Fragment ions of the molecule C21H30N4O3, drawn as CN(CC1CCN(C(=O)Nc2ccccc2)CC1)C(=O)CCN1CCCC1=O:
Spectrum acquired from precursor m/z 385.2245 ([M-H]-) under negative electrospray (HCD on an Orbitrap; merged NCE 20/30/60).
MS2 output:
strong (>30%): 84.0449 [C4H6NO-] 300.1714 [C17H22N3O2-]
medium (5-30%): 41.9981 [CNO-] 118.0293 [C7H4NO-] 385.2242 [C21H29N4O3-]
weak (<5%): 92.0500 [C6H6N-]
